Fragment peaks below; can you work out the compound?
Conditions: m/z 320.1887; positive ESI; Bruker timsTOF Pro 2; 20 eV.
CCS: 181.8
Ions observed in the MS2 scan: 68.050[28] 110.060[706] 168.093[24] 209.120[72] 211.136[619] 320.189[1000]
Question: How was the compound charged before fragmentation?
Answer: [M+H]+
Question: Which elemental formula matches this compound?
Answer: C16H22FN5O
Question: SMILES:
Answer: CCc1ncnc(N2CCN(Cc3c(C)noc3C)CC2)c1F
Question: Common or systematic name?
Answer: 4-{4-[(3,5-dimethyl-1,2-oxazol-4-yl)methyl]piperazin-1-yl}-6-ethyl-5-fluoropyrimidine
